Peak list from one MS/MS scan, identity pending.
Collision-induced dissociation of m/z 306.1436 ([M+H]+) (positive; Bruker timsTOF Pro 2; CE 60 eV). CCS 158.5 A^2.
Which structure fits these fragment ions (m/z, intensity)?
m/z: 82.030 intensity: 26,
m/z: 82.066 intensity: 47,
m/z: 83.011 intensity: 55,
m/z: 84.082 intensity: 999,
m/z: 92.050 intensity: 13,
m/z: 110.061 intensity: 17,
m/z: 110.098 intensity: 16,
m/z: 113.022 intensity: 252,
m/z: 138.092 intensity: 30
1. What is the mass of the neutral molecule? 305.1351
2. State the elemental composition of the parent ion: C13H19F3N3O2+
3. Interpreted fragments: 138.092 C8H12NO+; 113.022 C3H4F3O+; 84.082 C5H10N+; 83.011 C2H2F3+; 82.066 C5H8N+
4. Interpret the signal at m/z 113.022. C3H4F3O+
5. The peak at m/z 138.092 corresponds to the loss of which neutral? C5H7F3N2O
6. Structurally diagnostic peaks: 84.082 = tetrahydropyridinium (piperidine type)
7. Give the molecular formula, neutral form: C13H18F3N3O2
8. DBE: 5
9. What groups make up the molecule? amide; piperidine; imidazole; trifluoromethyl
10. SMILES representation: O=C(CCOCC(F)(F)F)N1CCCC(n2ccnc2)C1
